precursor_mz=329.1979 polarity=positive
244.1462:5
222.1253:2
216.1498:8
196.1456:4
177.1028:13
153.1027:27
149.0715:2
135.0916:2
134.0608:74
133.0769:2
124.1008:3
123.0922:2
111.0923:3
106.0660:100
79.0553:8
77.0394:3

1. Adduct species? [M+H]+
2. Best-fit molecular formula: C18H24N4O2
3. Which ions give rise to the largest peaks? 196.1456 C10H18N3O+; 177.1028 C10H13N2O+; 153.1027 C8H13N2O+; 134.0608 C8H8NO+; 106.0660 C7H8N+
4. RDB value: 9
5. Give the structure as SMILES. Cc1nn(C)c(C)c1C1COCCN1C(=O)c1cc[nH]c1C1CC1
6. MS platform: Bruker timsTOF Pro 2
7. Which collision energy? 40 eV
8. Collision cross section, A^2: 181.3
